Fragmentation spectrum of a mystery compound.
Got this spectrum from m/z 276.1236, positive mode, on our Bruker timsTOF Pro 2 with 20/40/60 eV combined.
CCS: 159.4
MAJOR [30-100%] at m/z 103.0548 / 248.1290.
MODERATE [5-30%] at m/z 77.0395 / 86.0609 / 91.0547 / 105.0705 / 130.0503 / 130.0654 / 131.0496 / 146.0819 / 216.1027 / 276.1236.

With [M+H]+ as the ion type, we get M = 276.1236 - 1.0073 = 275.1163.
Mass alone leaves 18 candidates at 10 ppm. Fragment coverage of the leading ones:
C15H17NO4 +2.1 ppm, 100%
C9H18N5O3P +5.8 ppm, 93%
C8H14FN7O3 +7.7 ppm, 100%
Tied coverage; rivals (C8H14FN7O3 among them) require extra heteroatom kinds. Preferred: C15H17NO4, +2.1 ppm, RDBE 8.
Fragment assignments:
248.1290 C14H18NO3+, loss of carbon monoxide (CO)
216.1027 C13H14NO2+, loss of acetic acid (C2H4O2)
146.0819 C6H12NO3+, loss of C9H6O
131.0496 C9H7O+, loss of C6H11NO3
130.0503 C5H8NO3+, loss of C10H10O
105.0705 C8H9+, loss of C7H9NO4
103.0548 C8H7+, loss of C7H11NO4
86.0609 C4H8NO+, loss of C11H10O3
77.0395 C6H5+, loss of C9H13NO4; phenyl
Hence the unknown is O=C(O)CC1COCCN1C(=O)C1Cc2ccccc21, corresponding to C15H17NO4.
